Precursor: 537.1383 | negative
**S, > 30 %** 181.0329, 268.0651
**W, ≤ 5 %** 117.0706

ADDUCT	[2M-H]-
FORMULA	C12H15NO4S
PRECURSOR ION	C24H29N2O8S2-
FRAGMENTS	268.0651 C12H14NO4S-, 181.0329 C9H9O2S-
RDBE	6
NAME	2-(N-methyl-2,3-dihydro-1H-indene-5-sulfonamido)acetic acid
SMILES	CN(CC(=O)O)S(=O)(=O)c1ccc2c(c1)CCC2
INSTRUMENT	Bruker timsTOF Pro 2
COLLISION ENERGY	40 eV
CCS	215.0
